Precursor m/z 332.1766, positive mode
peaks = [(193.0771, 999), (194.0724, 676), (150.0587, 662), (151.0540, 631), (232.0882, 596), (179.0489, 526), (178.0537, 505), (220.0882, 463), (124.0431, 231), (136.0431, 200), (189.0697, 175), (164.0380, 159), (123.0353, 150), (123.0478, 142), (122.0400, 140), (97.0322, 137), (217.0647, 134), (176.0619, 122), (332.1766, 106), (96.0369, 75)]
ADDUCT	[M+H]+
FORMULA	C18H22FN3O2
FRAGMENTS	232.0882 C12H11FN3O+, 220.0882 C11H11FN3O+, 194.0724 C9H9FN3O+, 178.0537 C9H7FN2O+, 176.0619 C9H7FN3+, 164.0380 C8H5FN2O+, 150.0587 C8H7FN2+, 136.0431 C7H5FN2+
RDBE	9
SMILES	COc1ccc2c(NC3CCOC4(CCCC4)C3)ncnc2c1F
INSTRUMENT	Orbitrap ID-X, MSn scans merged into one pseudo-MS2
COLLISION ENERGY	stepped or merged NCE 20/40/45/60
